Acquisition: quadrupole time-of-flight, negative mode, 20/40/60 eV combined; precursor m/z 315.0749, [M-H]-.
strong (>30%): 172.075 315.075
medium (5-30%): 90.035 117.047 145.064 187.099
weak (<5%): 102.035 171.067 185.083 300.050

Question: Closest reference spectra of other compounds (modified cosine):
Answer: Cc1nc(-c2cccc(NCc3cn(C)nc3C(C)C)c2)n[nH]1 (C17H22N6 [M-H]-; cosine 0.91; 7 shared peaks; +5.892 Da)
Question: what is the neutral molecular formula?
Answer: C15H16N4S2
Question: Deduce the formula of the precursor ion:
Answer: C15H15N4S2-
Question: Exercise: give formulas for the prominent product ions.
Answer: 187.099 C10H11N4-; 172.075 C9H8N4-; 145.064 C8H7N3-; 90.035 C6H4N-
Question: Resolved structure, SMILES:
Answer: CSc1ccc(CNc2cccc(-c3n[nH]c(C)n3)c2)s1
Question: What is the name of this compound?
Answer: 3-(5-methyl-1H-1,2,4-triazol-3-yl)-N-{[5-(methylsulfanyl)thiophen-2-yl]methyl}aniline
